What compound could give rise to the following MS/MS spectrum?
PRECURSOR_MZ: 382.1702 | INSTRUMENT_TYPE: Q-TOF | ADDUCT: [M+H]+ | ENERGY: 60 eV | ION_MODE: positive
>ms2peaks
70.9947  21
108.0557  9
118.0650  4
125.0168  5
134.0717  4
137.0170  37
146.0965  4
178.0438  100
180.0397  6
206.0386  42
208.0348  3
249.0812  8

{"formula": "C20H23N5OS", "smiles": "Cc1nc(-c2cnn(C)c2)sc1C(=O)NCCN1c2ccccc2CC1C"}
